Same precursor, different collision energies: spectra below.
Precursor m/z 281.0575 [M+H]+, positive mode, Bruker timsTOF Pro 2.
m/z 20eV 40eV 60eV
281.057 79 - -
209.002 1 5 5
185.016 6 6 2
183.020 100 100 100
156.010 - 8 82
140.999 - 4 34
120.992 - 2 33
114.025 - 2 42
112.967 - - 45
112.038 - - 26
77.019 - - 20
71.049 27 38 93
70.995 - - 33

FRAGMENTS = 183.020 C5H6F3N2S+; 114.025 C4H6N2S+; 71.049 C4H7O+
FORMULA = C10H11F3N2O2S
SMILES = FC(F)(F)c1sc(NC(=O)C2CCCO2)nc1C
